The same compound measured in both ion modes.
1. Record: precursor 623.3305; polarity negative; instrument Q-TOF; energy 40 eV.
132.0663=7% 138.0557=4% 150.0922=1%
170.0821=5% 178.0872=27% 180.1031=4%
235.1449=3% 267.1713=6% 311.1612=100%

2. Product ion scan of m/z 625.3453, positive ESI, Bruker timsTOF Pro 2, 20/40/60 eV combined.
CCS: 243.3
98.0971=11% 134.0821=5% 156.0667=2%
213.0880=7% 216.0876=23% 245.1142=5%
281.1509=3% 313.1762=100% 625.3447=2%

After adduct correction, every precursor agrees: 312.1689 from 623.3305 as [2M-H]-; 312.1690 from 625.3453 as [2M+H]+.
formula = C15H24N2O5
fragments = from the [2M+H]+ precursor, 313.1762 C15H25N2O5+, 245.1142 C10H17N2O5+, 216.0876 C9H14NO5+, 213.0880 C9H13N2O4+, 98.0971 C6H12N+
smiles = COCCN(CC(=O)O)C(=O)C1CC(=O)N(C2CCCC2)C1
